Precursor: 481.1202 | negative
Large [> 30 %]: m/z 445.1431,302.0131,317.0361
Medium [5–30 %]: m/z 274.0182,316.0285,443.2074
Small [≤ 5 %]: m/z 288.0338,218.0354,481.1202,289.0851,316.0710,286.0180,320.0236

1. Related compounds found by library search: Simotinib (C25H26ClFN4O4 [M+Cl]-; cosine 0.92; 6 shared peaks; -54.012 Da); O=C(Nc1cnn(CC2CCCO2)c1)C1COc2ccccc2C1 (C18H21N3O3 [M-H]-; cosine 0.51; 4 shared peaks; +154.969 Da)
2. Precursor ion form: [M+Cl]-
3. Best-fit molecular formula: C22H24ClFN4O3
4. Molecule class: Organoheterocyclic compounds > Diazanaphthalenes > Benzodiazines
5. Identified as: Gefitinib
6. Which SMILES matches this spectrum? COc1cc2ncnc(Nc3ccc(F)c(Cl)c3)c2cc1OCCCN1CCOCC1
7. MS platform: Orbitrap ID-X, MSn scans merged into one pseudo-MS2
8. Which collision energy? merged NCE 15/20/40/60
